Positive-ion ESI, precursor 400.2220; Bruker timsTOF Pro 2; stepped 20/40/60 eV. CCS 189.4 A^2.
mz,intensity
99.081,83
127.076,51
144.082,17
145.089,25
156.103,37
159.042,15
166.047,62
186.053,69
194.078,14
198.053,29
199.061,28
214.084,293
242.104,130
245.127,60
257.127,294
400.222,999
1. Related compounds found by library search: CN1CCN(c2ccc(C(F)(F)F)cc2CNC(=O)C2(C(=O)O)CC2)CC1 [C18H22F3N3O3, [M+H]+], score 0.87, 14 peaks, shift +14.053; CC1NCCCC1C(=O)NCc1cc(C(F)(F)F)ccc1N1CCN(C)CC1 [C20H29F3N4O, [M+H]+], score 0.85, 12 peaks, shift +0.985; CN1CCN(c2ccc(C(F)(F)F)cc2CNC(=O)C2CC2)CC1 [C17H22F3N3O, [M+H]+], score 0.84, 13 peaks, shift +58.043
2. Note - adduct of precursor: [M+H]+
3. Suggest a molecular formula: C20H28F3N3O2
4. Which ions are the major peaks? 257.127 C13H16F3N2+, 242.104 C12H13F3N2+, 214.084 C11H11F3N+
5. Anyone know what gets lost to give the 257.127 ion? C7H13NO2
6. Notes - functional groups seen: amide; methoxy; tertiary amine; aniline nitrogen; benzene ring; piperazine; trifluoromethyl
7. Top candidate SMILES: COCC1(C(=O)NCc2cc(C(F)(F)F)ccc2N2CCN(C)CC2)CCC1
